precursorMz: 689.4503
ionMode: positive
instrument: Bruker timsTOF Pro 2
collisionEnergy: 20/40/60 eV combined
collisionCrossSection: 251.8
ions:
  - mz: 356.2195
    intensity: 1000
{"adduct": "[2M+Na]+", "formula": "C20H31NO3", "precursor_ion": "C40H62N2NaO6+", "fragments": "356.2195 C20H31NNaO3+"}
